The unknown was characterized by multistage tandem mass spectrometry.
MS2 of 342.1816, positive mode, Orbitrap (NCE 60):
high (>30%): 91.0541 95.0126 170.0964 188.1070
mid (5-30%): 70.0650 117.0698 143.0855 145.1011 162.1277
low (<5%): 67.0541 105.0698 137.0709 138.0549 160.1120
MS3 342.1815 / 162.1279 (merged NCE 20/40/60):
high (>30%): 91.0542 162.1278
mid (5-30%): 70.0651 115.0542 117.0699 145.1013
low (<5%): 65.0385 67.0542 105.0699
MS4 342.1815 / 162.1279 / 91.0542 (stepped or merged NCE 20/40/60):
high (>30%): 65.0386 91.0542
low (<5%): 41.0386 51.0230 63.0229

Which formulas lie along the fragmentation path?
C19H24N3O3+, minus C8H8N2O3 gives C11H16N+, minus C4H9N gives C7H7+
1. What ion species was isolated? [M+H]+
2. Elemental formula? C19H23N3O3
3. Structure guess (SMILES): O=C(NCCNC(=O)N1CCCC1Cc1ccccc1)c1ccco1
